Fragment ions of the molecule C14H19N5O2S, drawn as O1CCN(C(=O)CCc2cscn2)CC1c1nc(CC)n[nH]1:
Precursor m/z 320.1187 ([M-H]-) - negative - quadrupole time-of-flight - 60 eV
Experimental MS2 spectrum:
"ProductMz","Rel. Int."
"109.0639","0.61"
"110.0721","0.12"
"120.0564","0.10"
"122.0716","0.38"
"135.0672","1.00"
"147.0132","0.13"
"151.0988","0.67"
"163.1004","0.22"
CCS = 186.5
